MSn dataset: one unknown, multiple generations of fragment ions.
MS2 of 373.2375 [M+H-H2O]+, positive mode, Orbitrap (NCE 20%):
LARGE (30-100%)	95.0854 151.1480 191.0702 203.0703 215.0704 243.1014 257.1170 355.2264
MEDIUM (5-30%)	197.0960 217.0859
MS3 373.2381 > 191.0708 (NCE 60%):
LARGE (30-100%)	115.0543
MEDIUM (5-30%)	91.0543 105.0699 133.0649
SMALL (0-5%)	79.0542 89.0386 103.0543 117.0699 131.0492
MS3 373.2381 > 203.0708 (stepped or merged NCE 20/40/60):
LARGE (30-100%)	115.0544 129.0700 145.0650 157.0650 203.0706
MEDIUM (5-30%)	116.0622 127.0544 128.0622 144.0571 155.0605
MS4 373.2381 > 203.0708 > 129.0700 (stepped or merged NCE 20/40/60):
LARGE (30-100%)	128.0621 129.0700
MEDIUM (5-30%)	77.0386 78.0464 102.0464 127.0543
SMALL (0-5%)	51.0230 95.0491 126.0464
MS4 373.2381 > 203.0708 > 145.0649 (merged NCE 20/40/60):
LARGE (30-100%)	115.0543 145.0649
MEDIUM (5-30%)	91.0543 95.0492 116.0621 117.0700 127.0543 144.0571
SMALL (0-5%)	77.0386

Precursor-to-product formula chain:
C23H33O4+ -(C12H22O)-> C11H11O3+
C23H33O4+ -(C11H22O)-> C12H11O3+ -(C2H2O3)-> C10H9+
C23H33O4+ -(C11H22O)-> C12H11O3+ -(C2H2O2)-> C10H9O+
Top-ranked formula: C23H34O5
Which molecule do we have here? Treprostinil
Output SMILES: CCCCCC(O)CCC1C(O)CC2Cc3c(cccc3OCC(=O)O)CC21
